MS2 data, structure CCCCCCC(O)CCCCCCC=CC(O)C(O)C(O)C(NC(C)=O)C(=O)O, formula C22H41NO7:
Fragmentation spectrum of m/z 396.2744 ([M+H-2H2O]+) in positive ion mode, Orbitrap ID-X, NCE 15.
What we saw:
> 30 %: 257.2265 / 261.2216 [C18H29O+] / 318.2433 / 336.2539 [C20H34NO3+] / 301.2167 / 378.2649 [C22H36NO4+] / 292.2643 / 360.2541 [C22H34NO3+] / 334.2748 [C21H36NO2+]
5–30 %: 124.0390 [C6H6NO2+] / 290.2484 / 342.2427 / 255.2107 / 100.0391 [C4H6NO2+] / 102.0547 [C4H8NO2+] / 319.2274 [C20H31O3+]
